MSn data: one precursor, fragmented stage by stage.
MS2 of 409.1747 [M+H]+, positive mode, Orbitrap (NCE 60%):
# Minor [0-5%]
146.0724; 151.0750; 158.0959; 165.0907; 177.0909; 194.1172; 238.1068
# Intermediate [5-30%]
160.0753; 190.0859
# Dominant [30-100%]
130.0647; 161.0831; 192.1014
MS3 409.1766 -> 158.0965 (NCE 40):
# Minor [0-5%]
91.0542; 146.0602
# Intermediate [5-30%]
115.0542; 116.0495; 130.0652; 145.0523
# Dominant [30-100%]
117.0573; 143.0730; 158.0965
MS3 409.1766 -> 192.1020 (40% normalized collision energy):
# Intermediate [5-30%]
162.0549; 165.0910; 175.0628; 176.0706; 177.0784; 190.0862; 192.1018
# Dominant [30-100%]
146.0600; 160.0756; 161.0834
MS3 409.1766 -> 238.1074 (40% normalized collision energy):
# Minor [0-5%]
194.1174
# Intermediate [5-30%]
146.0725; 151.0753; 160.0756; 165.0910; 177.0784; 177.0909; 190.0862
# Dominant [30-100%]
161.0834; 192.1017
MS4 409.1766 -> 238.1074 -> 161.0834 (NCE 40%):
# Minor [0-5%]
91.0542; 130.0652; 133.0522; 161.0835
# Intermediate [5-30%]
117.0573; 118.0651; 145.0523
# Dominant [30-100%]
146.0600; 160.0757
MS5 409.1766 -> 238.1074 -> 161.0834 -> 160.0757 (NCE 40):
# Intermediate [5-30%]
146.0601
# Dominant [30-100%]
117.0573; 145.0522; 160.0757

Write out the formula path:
C23H25N2O5+ -(C12H13NO5)-> C11H12N+
C23H25N2O5+ -(C12H11NO3)-> C11H14NO2+
C23H25N2O5+ -(C11H9NO)-> C12H16NO4+ -(C2H5O3)-> C10H11NO+ -(H)-> C10H10NO+
formula: C23H24N2O5
class: Tryptamines and derivatives
smiles: COc1cc2c(cc1OC)CN(C(=O)CCc1c[nH]c3ccccc13)C(C(=O)O)C2
